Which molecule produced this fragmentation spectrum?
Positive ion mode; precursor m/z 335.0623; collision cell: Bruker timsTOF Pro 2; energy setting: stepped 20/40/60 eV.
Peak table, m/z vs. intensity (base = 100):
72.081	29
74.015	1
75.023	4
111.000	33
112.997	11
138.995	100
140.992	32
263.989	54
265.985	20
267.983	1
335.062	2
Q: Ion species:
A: [M+H]+
Q: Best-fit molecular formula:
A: C16H15ClN2O2S
Q: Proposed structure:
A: O=C(Nc1sccc1C(=O)N1CCCC1)c1ccccc1Cl
